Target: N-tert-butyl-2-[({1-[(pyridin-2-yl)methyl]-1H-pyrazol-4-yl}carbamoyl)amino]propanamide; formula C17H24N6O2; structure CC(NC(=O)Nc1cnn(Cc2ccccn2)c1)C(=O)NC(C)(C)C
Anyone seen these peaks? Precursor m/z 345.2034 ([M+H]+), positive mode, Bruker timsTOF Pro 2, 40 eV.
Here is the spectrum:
Product m/z	Relative
87.0559	2.0
89.0716	7.8
92.0503	29.0
115.0511	2.8
158.0716	2.3
175.0986	7.1
201.0781	100.0
244.1208	4.2
